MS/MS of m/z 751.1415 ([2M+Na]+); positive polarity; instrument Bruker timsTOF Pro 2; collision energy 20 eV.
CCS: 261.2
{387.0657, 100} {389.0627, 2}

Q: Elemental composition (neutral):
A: C16H17ClN4O2S
